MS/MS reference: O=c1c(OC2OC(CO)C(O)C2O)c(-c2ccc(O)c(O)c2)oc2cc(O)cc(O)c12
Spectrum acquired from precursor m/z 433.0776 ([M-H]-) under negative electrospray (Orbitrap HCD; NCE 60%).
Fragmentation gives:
high (over 30%): 255.029 [C14H7O5-]	271.024 [C14H7O6-] | mid (5 to 30%): 107.014 [C6H3O2-]	109.030 [C6H5O2-]	151.004 [C7H3O4-]	163.004 [C8H3O4-]	178.999	227.035	243.029	300.026 [C15H8O7-] | low (up to 5%): 108.022 [C6H4O2-]	121.030	148.017 [C8H4O3-]	211.040	245.045	254.021 [C14H6O5-]
